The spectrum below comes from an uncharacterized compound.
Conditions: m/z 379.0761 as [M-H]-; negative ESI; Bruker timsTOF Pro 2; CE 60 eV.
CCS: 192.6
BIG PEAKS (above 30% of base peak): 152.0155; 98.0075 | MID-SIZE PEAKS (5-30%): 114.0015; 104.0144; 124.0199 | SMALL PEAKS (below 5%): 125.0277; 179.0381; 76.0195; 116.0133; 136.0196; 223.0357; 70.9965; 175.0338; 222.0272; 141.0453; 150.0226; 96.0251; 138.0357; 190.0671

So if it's [M-H]-, the molecule itself is 379.0761 + 1.0073 = 380.0834 Da.
Mass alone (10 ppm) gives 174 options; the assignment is C17H17FN2O5S, error -2.2 ppm, RDBE 10.
Breaking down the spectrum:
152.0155 C7H3FNO2-, loss of C10H13NO3S
124.0199 C6H3FNO-, loss of C11H13NO4S
114.0015 C4H4NOS-, loss of C13H12FNO4
104.0144 C6H2NO-, loss of C11H14FNO4S
98.0075 C4H4NS-, loss of C13H12FNO5
Which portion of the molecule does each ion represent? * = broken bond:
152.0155 *Oc1ccc(NC(*)=O)cc1F
124.0199 *Nc1ccc(O*)c(F)c1
114.0015 *Oc1nc(C)cs1
98.0075 *c1nc(C)cs1
ID: Cc1csc(Oc2ccc(NC(=O)C3CC(C)C(C(=O)O)O3)cc2F)n1  FORMULA: C17H17FN2O5S
